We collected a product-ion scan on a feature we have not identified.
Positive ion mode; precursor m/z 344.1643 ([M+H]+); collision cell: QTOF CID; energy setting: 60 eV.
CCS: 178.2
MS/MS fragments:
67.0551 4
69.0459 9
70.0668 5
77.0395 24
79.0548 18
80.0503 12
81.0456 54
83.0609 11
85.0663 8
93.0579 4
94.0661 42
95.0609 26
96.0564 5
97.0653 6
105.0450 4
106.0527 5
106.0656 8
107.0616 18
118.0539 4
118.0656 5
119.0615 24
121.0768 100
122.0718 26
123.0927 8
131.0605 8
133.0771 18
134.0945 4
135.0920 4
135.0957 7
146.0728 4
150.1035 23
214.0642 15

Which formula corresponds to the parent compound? C15H25N3O4S
Best-matching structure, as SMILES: COC(CS(=O)(=O)N1CCCC(c2ccn[nH]2)C1)C1CCOC1
